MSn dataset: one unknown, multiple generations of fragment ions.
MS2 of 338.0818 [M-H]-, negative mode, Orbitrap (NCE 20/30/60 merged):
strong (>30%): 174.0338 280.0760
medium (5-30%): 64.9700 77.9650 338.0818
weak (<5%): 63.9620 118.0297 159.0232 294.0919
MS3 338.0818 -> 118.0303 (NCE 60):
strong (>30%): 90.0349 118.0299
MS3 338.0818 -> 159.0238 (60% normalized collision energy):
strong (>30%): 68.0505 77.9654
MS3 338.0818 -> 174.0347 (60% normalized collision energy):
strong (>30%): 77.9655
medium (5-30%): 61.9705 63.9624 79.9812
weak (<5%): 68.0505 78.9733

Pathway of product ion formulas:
C14H16N3O5S- -(C7H12N2O4S)-> C7H4NO-
Q: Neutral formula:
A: C14H17N3O5S
Q: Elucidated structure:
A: Cc1cnn(C)c1S(=O)(=O)NCc1cccc(OCC(=O)O)c1
